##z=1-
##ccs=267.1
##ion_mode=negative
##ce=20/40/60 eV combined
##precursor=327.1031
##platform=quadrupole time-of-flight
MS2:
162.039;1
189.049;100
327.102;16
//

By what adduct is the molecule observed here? [M-H]-. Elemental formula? C15H16N6OS. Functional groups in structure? urea; benzene ring; thiazole. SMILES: Cc1ccccc1-c1cnc(NC(=O)NCc2ncnn2C)s1.
